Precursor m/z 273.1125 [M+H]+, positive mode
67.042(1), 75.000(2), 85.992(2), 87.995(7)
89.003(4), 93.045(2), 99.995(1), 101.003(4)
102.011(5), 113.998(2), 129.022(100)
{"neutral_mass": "272.1040", "formula": "C11H17ClN4O2", "fragments": "129.022 C5H6ClN2+", "smiles": "c1(Cl)cnn(C)c1CN1CC(OC)CC1C(N)=O", "name": "(2S,4S)-1-[(4-chloro-1-methyl-1H-pyrazol-5-yl)methyl]-4-methoxypyrrolidine-2-carboxamide", "instrument": "Bruker timsTOF Pro 2", "collision_energy": "60 eV"}
